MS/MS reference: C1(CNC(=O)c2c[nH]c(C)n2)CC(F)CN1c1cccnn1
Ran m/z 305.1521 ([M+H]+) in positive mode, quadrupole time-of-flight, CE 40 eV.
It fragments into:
180.094 <100.0> C9H11FN3+, 160.088 <45.7>, 109.040 <32.6> C5H5N2O+, 82.065 <18.3> C5H8N+, 197.120 <5.9> C9H14FN4+, 132.057 <4.5>, 80.050 <3.7> C5H6N+, 81.045 <3.1> C4H5N2+, 177.115 <2.9>, 223.099 <2.7> C10H12FN4O+, 96.056 <2.2> C4H6N3+, 108.056 <2.1> C5H6N3+
CCS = 169.4
